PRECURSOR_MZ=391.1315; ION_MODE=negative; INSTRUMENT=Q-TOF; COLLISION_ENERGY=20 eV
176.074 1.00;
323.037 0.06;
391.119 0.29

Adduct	[M-H]-
Candidate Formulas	C17H23F3N2O3S (+1.6 ppm), C10H27Cl2N8O2P (+4.1 ppm), C16H22F6O4 (-8.8 ppm); 147 CHNOPSFCl formulas within 10 ppm
Formula	C17H23F3N2O3S
Smiles	CC1(C)CCN(C(=O)NC(Cc2ccccc2)C(F)(F)F)CCS1(=O)=O
